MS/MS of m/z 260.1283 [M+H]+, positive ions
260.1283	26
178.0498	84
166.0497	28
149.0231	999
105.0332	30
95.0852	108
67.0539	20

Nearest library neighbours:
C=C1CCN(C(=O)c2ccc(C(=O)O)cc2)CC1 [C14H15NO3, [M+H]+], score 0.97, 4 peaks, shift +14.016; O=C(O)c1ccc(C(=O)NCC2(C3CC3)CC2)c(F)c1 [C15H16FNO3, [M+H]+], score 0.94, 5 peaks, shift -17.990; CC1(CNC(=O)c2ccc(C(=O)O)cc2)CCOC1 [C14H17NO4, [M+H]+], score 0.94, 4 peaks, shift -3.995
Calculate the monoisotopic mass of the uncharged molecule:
259.1208
Candidate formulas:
C15H17NO3 (+0.7 ppm), C13H19F2NS (+1.5 ppm), C10H20F3NOS (-2.9 ppm), C9H18N5O2P (+4.7 ppm); 9 CHNOPSFCl formulas within 5 ppm
What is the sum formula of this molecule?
C15H17NO3
Putative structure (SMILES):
CC1(C)C2CN(C(=O)c3ccc(C(=O)O)cc3)CC21
MS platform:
Orbitrap ID-X
Energy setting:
30% (normalized)
